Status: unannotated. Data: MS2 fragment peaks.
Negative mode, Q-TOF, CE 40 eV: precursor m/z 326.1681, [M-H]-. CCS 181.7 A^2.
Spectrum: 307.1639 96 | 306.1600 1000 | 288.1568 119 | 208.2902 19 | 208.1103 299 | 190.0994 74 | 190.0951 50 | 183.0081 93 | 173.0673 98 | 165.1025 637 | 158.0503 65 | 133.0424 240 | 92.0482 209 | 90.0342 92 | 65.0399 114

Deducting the [M-H]- adduct from the precursor gives 326.1681 + 1.0073 = 327.1754 Da.
10 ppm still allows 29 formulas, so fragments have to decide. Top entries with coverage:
C16H23F2N3O2 -1.4 ppm, 88%
C9H23F2N9S -3.5 ppm, 84%
C12H19F2N9 +6.8 ppm, 74%
Fragment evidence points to C16H23F2N3O2; deviation -1.4 ppm, 6 rings plus double bonds.
MS2 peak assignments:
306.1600 C16H21FN3O2-, loss of hydrogen fluoride (FH)
208.1103 C10H14N3O2-, loss of C6H8F2
165.1025 C9H13N2O-, loss of C7H9F2NO
90.0342 C6H4N-, loss of C10H18F2N2O2
65.0399 C5H5-, loss of C11H17F2N3O2
Fragment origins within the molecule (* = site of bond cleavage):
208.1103 *NC(=O)c1cn(C)nc1C1CCOCC1
165.1025 *c1cn(C)nc1C1CCOCC1
Answer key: N-[(3,3-difluorocyclopentyl)methyl]-1-methyl-3-(oxan-4-yl)-1H-pyrazole-4-carboxamide (C16H23F2N3O2); SMILES Cn1cc(C(=O)NCC2CCC(F)(F)C2)c(C2CCOCC2)n1
